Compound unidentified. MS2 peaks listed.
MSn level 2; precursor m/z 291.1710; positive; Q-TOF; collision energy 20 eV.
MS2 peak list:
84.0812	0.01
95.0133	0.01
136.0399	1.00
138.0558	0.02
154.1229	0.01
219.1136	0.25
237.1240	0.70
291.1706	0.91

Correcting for [M+H]+, the parent compound comes out at 291.1710 - 1.0073 = 290.1637 Da.
Against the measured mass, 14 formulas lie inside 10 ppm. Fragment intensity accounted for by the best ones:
C9H22N8OS 0.0 ppm, 99%
C16H22N2O3 +2.3 ppm, 100%
C14H24F2N2S +3.1 ppm, 35%
C11H23ClN6O +5.3 ppm, 100%
C10H23N6O2P +5.9 ppm, 50%
Candidate C16H22N2O3 preferred (+2.3 ppm, RDBE 7); candidates such as C11H23ClN6O achieve the same coverage only with more heteroatom kinds.
Fragment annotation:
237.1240 C12H17N2O3+, loss of C4H6
219.1136 C12H15N2O2+, loss of C4H8O
136.0399 C7H6NO2+, loss of C9H17NO
Fragment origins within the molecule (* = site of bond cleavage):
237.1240 *OC1CCN(C(=O)c2ccc(OC)nc2)CC1
219.1136 *C1CCN(C(=O)c2ccc(OC)nc2)CC1
136.0399 *C(=O)c1ccc(OC)nc1
Our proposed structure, C1CC(OCC2CC2)CCN1C(=O)c1ccc(OC)nc1, matches the formula C16H22N2O3.
A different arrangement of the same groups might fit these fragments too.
